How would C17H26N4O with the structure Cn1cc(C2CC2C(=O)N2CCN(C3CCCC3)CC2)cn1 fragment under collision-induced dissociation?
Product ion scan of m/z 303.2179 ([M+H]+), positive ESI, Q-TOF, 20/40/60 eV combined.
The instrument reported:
> 30 %:
303.2187 [C17H27N4O+], 149.0714 [C8H9N2O+], 121.0766 [C7H9N2+], 155.1548 [C9H19N2+]
5–30 %:
94.0655 [C6H8N+], 80.0497 [C5H6N+], 87.0919 [C4H11N2+], 105.0455 [C6H5N2+], 134.0477 [C7H6N2O+], 260.1766 [C15H22N3O+], 104.0498 [C7H6N+], 108.0448 [C6H6NO+], 122.0606 [C7H8NO+], 106.0526 [C6H6N2+], 93.0575 [C6H7N+], 153.1389 [C9H17N2+], 93.0449 [C5H5N2+], 77.0390 [C6H5+], 192.1135 [C10H14N3O+], 235.1565 [C12H19N4O+]
Ion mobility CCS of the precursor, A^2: 182.8
